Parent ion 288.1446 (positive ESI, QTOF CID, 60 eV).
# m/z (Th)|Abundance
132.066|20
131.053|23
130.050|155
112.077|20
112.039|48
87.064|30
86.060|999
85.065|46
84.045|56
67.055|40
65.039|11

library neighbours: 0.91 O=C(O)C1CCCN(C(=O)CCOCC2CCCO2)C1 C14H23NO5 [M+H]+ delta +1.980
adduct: [M+H]+
neutral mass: 287.1369
formula: C13H21NO6
fragments: 130.050 C5H8NO3+, 112.039 C5H6NO2+, 86.060 C4H8NO+, 85.065 C5H9O+, 84.045 C4H6NO+, 67.055 C5H7+
smiles: O=C(O)C1COCCN1C(=O)CCOCC1CCCO1
